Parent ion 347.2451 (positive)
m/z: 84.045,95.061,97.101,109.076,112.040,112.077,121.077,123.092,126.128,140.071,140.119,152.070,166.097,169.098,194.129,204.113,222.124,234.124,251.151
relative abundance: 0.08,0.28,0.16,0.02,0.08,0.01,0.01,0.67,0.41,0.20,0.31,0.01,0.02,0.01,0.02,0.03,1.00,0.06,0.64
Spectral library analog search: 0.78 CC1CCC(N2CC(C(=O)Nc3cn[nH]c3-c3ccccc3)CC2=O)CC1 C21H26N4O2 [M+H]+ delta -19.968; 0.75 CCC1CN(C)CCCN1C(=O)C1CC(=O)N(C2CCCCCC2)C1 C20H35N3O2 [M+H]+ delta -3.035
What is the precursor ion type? [M+H]+
Which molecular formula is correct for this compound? C19H30N4O2
What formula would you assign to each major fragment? 251.151 C12H19N4O2+; 222.124 C11H16N3O2+; 140.119 C7H14N3+; 140.071 C7H10NO2+; 126.128 C8H16N+; 123.092 C7H11N2+; 97.101 C7H13+; 95.061 C5H7N2+
How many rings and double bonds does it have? 7
Structure, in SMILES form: Cc1[nH]ncc1CCCNC(=O)C1CC(=O)N(C2CCC(C)CC2)C1
Which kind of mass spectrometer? Bruker timsTOF Pro 2
Which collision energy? 40 eV
Collision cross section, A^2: 182.8
